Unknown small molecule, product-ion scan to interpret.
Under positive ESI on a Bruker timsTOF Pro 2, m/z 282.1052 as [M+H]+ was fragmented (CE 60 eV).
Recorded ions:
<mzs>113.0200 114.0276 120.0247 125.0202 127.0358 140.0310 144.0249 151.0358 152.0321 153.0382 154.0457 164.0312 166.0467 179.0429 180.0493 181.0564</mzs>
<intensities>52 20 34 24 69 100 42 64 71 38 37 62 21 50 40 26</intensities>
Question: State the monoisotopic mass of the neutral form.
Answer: 281.0976
Question: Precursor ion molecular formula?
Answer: C13H14F2N3O2+
Question: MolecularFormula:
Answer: C13H13F2N3O2
Question: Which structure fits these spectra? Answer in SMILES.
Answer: c1ccc(-c2cc(NC(=O)COCC)[nH]n2)c(F)c1F
